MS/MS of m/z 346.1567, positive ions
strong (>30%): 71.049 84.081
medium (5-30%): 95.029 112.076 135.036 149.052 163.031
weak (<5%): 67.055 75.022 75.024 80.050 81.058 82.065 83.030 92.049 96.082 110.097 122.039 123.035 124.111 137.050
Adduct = [M+H]+
Formula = C18H20FN3O3
Smiles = O=C(C1CCCO1)N1CCCC(c2nc(-c3ccc(F)cc3)no2)C1
Instrument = Bruker timsTOF Pro 2
Collision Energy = 60 eV
Ccs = 177.1
